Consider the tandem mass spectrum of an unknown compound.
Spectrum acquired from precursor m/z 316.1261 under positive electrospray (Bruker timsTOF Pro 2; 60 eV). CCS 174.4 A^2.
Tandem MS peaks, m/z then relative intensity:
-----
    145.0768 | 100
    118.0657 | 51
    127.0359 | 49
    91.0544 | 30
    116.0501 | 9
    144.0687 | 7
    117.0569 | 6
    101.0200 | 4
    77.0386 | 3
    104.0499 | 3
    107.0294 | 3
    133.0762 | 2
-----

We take [M+H]+, so the intact neutral weighs 316.1261 - 1.0073 = 315.1188 Da.
Mass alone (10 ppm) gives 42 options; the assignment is C17H15F2N3O, error +1.6 ppm, RDBE 11.
Proposed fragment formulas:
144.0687 C9H8N2+, loss of C8H8F2NO
127.0359 C7H5F2+, loss of C10H11N3O
91.0544 C7H7+, loss of C10H9F2N3O; benzyl/tropylium
Explained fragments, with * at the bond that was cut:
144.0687 *Cc1nc2cc(C)ccc2[nH]1
127.0359 *Cc1c(F)cccc1F
With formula C17H15F2N3O, the structure that explains the spectrum is c1(C)ccc2[nH]c(CNC(=O)Cc3c(F)cccc3F)nc2c1.
